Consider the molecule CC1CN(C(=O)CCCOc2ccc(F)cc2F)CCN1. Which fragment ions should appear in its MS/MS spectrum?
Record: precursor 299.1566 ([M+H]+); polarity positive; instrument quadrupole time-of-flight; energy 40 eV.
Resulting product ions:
High (> 30 %): [101.1078 [C5H13N2+]]
Mid (5–30 %): [84.0815 [C5H10N+], 99.0923 [C5H11N2+], 129.0151 [C6H3F2O+], 143.0308 [C7H5F2O+], 157.0466 [C8H7F2O+], 169.1342 [C9H17N2O+]]
Low (≤ 5 %): [69.0339 [C4H5O+], 85.0523 [C4H7NO+], 95.0302, 109.0451 [C7H6F+], 115.0356 [C6H5F2+]]
